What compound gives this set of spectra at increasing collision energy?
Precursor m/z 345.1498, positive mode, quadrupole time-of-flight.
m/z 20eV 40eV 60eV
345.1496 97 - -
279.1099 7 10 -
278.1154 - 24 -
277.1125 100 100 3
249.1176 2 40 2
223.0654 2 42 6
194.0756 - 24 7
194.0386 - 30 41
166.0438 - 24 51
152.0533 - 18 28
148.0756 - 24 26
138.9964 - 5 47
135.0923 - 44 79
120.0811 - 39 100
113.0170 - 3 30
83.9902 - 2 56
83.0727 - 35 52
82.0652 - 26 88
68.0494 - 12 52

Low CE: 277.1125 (C13H17N4OS+) most intense. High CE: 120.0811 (C8H10N+) most intense.
1. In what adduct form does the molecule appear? [M+H]+
2. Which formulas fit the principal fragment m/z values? 277.1125 C13H17N4OS+, 249.1176 C12H17N4S+, 223.0654 C9H11N4OS+, 194.0386 C8H8N3OS+, 166.0438 C7H8N3S+, 135.0923 C8H11N2+, 120.0811 C8H10N+, 83.0727 C5H9N+
3. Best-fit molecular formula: C16H20N6OS
4. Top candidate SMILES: C(C)c1nn2c(=O)cc(CN3CCCC3Cn3cccn3)nc2s1
